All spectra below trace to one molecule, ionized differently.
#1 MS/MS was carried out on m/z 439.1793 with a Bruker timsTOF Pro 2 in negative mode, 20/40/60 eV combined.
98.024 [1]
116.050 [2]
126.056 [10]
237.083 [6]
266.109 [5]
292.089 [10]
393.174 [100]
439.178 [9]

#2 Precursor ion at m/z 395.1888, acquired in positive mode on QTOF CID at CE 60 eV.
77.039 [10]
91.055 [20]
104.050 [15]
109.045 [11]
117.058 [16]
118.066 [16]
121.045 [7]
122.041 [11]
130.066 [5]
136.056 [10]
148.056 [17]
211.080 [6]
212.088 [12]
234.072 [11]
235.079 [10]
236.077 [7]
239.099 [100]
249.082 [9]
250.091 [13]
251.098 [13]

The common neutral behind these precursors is 394.1811 from 439.1793 as [M+HCOO]-; 394.1815 from 395.1888 as [M+H]+.
FORMULA: C22H23FN4O2
FRAGMENTS: from the [M+H]+ precursor, 251.098 C16H12FN2+; 250.091 C16H11FN2+; 239.099 C15H12FN2+; 234.072 C16H9FN+; 109.045 C7H6F+
SMILES: O=C(NCc1cn(-c2ccccc2)nc1-c1ccc(F)cc1)NC1(CO)CCC1
